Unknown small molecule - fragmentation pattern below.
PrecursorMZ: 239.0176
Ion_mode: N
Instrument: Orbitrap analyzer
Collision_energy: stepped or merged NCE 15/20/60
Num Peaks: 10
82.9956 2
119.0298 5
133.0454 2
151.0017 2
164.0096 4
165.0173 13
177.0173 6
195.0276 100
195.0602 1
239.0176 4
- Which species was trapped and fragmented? [M-H]-
- Theoretical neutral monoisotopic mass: 240.0256
- formula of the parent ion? C11H8FO3S-
- Which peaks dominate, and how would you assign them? 195.0276 C10H8FOS-, 177.0173 C10H6FS-, 165.0173 C9H6FS-
- Calculated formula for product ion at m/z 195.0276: C10H8FOS-
- Which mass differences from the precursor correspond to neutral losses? CO2 (carbon dioxide) to 195.0276
- What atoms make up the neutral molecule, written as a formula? C11H9FO3S
- Rings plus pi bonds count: 7
- Substructures: carboxylic acid, methoxy, benzene ring, thiophene, aryl fluoride
- Structure, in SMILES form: COCc1c(C(=O)O)sc2cccc(F)c12
- Title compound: 4-fluoro-3-(methoxymethyl)-1-benzothiophene-2-carboxylic acid
